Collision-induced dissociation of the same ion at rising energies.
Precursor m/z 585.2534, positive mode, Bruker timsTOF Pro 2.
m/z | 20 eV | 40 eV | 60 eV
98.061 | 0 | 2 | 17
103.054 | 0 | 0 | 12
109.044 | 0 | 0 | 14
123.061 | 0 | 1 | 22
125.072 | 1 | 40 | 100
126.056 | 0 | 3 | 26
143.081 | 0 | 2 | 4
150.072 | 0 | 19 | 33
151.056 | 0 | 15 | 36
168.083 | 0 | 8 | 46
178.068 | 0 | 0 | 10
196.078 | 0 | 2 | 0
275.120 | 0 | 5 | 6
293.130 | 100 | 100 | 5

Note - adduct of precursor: [2M+H]+
Identify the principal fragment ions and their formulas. 293.130 C15H18FN2O3+, 150.072 C9H9FN+, 123.061 C8H8F+, 109.044 C7H6F+, 103.054 C8H7+, 98.061 C5H8NO+
So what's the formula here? C15H17FN2O3
Proposed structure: O=C1CC(C(=O)NC2(c3ccccc3F)COC2)CCN1
